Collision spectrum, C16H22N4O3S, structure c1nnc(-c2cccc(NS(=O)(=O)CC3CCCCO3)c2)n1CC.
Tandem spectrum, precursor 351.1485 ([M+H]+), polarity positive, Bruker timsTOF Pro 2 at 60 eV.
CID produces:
#1 92.0504/8 "C6H6N+"
#2 119.0623/18
#3 132.0655/26
#4 133.0642/100
#5 146.0719/30 "C8H8N3+"
#6 159.0670/17 "C8H7N4+"
#7 160.0748/64
#8 160.0875/51 "C9H10N3+"
#9 161.0898/53
#10 173.0827/21 "C9H9N4+"
#11 187.0982/41 "C10H11N4+"
#12 188.1057/54
